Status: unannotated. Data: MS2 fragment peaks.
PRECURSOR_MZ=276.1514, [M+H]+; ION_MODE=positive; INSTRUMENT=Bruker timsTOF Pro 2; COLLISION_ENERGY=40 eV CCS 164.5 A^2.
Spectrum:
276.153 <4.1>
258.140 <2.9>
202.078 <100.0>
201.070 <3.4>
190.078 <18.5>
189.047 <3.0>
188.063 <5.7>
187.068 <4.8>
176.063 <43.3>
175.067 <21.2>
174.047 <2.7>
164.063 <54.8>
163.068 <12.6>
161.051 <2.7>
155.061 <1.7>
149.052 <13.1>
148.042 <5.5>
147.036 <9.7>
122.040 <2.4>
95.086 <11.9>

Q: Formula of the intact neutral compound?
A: C15H18FN3O
Q: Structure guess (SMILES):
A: CC1(C)CCC(CNc2ncnc3ccc(F)cc23)O1
